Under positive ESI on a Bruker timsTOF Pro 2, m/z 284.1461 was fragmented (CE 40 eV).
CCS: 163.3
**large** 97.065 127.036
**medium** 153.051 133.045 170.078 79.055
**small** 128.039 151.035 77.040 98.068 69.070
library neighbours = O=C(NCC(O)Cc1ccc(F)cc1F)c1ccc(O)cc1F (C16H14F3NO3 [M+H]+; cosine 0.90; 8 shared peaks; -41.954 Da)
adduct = [M+H]+
formula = C15H19F2NO2
groups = amide, alcohol, benzene ring, aryl fluoride
smiles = CC1(C)CC1C(=O)NCC(O)Cc1ccc(F)cc1F
